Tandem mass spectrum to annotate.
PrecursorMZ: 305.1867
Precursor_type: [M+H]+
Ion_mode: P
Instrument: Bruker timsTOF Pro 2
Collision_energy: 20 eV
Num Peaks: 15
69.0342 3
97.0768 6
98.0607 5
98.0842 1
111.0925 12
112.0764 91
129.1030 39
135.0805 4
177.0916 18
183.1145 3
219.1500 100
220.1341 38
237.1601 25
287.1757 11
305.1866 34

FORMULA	C17H24N2O3
SMILES	Cc1ccc(C)c(OCCC(=O)NCCNC(=O)C2CC2)c1
